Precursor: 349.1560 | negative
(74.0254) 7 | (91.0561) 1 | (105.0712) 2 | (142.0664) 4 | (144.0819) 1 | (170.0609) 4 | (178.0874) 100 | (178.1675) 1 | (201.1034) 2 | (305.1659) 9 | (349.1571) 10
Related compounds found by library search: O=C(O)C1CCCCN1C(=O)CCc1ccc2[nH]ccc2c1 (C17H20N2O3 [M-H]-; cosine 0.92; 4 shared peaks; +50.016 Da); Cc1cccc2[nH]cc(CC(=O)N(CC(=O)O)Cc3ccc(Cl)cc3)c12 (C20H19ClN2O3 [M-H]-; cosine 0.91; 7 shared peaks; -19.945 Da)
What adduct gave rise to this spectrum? [M-H]-
Composition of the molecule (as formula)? C21H22N2O3
Which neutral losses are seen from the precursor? CO2 (carbon dioxide) to 305.1659
Report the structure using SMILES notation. Cc1ccccc1CN(CC(=O)O)C(=O)Cc1c[nH]c2cccc(C)c12
Assigned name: 2-[2-(4-methyl-1H-indol-3-yl)-N-[(2-methylphenyl)methyl]acetamido]acetic acid
Instrument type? Bruker timsTOF Pro 2
Energy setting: stepped 20/40/60 eV
Collision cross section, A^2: 191.8
